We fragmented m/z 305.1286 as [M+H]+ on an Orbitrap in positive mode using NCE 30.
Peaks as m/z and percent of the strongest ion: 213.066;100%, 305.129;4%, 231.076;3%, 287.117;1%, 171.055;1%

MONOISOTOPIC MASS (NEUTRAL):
304.1212
Formula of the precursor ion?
C19H17N2O2+
Major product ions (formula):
213.066 C12H9N2O2+
Interpret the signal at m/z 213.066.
C12H9N2O2+
Neutral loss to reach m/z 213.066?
C7H8
Chemical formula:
C19H16N2O2
What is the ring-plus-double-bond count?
13
Functional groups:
ketone, benzene ring, pyrazole
Write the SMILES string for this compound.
O=C(c1ccc(C)cc1)c1cn(-c2ccccc2)nc1C(C)=O
